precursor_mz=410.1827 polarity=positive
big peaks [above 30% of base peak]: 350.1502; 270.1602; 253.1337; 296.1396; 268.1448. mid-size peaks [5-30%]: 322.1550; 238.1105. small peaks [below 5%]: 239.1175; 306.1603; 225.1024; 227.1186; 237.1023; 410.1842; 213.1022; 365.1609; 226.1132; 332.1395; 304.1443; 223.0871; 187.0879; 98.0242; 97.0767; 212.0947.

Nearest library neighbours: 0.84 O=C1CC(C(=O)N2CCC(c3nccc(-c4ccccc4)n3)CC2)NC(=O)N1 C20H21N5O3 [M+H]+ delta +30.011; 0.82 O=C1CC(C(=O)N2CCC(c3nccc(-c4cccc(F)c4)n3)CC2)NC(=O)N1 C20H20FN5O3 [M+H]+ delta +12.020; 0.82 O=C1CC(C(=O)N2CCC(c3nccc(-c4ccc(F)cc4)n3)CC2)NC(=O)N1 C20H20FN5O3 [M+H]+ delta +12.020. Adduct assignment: [M+H]+. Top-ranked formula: C21H23N5O4. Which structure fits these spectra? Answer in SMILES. COc1ccccc1-c1ccnc(C2CCN(C(=O)CC3NC(=O)NC3=O)CC2)n1. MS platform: Bruker timsTOF Pro 2. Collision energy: 40 eV. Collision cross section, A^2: 191.1.
